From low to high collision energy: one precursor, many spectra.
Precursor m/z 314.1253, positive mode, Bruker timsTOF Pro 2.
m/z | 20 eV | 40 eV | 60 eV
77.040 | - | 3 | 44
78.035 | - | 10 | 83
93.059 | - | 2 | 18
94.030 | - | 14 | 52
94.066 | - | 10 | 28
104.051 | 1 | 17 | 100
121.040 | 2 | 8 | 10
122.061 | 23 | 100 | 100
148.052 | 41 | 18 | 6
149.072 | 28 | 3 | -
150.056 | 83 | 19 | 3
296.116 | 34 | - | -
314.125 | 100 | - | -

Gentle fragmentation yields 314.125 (C15H16N5O3+) as the main ion, while stronger fragmentation makes 122.061 (C7H8NO+) the main ion.
{"adduct": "[M+H]+", "fragments": "296.116 C15H14N5O2+; 150.056 C8H8NO2+; 149.072 C8H9N2O+; 148.052 C7H6N3O+; 122.061 C7H8NO+; 121.040 C6H5N2O+; 104.051 C7H6N+; 94.066 C6H8N+", "formula": "C15H15N5O3", "smiles": "CCOc1cccnc1C(=O)NCc1nc(-c2ccco2)n[nH]1"}
